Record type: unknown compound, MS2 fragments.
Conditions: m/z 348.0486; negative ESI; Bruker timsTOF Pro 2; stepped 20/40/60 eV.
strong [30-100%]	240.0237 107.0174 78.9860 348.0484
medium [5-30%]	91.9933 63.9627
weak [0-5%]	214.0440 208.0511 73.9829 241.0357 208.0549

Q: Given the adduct [M-H]-, what is the neutral mass? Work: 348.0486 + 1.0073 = 349.0559 Da.
The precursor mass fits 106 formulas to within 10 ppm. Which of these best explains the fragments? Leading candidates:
C10H18F2NO6PS -0.5 ppm, 100%
C15H15N3O3S2 +1.1 ppm, 100%
C8H21ClN5O2PS2 -1.2 ppm, 100%
C10H10F3N7O2S -2.9 ppm, 100%
C12H13F6NO2S -3.6 ppm, 100%
Fragment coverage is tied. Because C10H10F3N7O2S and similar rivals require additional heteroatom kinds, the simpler C15H15N3O3S2 is chosen (+1.1 ppm; RDBE 10).
The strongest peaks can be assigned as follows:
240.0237 C12H6N3OS-, loss of C3H8O2S
214.0440 C11H8N3S-, loss of C4H6O3S
107.0174 C3H7O2S-, loss of C12H7N3OS
78.9860 CH3O2S-, loss of C14H11N3OS
63.9627 O2S-, loss of C15H14N3OS
Each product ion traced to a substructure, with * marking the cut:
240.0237 *C(=O)Nc1ccc(-c2cn3ccsc3n2)cc1
214.0440 *Nc1ccc(-c2cn3ccsc3n2)cc1
107.0174 *C(C)S(C)(=O)=O
78.9860 *S(C)(=O)=O
This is N-(4-{imidazo[2,1-b][1,3]thiazol-6-yl}phenyl)-2-methanesulfonylpropanamide (C15H15N3O3S2): CC(C(=O)Nc1ccc(-c2cn3ccsc3n2)cc1)S(C)(=O)=O
